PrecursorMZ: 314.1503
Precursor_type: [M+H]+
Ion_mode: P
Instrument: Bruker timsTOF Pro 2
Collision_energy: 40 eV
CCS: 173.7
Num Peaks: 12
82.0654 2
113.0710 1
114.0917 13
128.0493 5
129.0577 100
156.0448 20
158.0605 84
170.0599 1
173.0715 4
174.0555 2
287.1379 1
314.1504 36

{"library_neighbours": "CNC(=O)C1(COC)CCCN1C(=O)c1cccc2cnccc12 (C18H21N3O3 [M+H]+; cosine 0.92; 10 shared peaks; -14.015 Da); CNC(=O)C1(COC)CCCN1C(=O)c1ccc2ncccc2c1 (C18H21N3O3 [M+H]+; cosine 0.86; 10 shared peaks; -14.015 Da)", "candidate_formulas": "C10H19N9OS (-1.0 ppm), C17H19N3O3 (+1.2 ppm), C16H24ClNO3 (-4.6 ppm), C15H16FN7 (-6.7 ppm); 35 CHNOPSFCl formulas within 10 ppm", "formula": "C17H19N3O3", "fragments": "158.0605 C10H8NO+; 156.0448 C10H6NO+; 129.0577 C9H7N+", "groups": "amide, methoxy, benzene ring, pyridine, pyrrolidine", "smiles": "COCC1(C(N)=O)CCCN1C(=O)c1cccc2cnccc12"}
